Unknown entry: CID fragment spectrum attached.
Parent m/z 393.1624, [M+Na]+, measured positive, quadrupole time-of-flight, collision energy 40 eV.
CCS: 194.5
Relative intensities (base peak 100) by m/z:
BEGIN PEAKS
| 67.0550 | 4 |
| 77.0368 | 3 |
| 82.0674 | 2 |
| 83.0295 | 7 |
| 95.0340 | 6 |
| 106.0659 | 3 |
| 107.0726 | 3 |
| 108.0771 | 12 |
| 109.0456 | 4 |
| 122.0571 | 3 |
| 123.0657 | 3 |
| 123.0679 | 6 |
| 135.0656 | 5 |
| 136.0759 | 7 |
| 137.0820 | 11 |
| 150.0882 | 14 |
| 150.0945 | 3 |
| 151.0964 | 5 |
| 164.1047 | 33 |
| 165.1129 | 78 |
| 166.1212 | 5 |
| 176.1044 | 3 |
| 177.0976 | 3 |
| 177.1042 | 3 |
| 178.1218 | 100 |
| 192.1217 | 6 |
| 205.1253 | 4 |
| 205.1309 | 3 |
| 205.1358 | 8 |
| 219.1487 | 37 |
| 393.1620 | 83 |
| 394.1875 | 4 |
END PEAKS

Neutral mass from [M+Na]+: 393.1624 - 22.9892 = 370.1732 Da.
Of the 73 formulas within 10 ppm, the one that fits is C18H27FN2O3S (+1.5 ppm, RDBE 6).
The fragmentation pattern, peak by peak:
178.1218 C11H16NO+, loss of C7H11FNNaO2S
166.1212 C8H17NNaO+, loss of C10H10FNO2S
164.1047 C8H15NNaO+, loss of C10H12FNO2S
150.0882 C7H13NNaO+, loss of C11H14FNO2S
136.0759 C8H10NO+, loss of C10H17FNNaO2S
123.0679 C7H9NO+, loss of C11H18FNNaO2S
109.0456 C7H6F+, loss of C11H21N2NaO3S; fluorobenzyl
108.0771 C5H11NNa+, loss of C13H16FNO3S
67.0550 C5H7+, loss of C13H20FN2NaO3S
With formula C18H27FN2O3S, the structure that explains the spectrum is CC(C)C(C)NC(=O)C1CCN(S(=O)(=O)Cc2ccc(F)cc2)CC1.
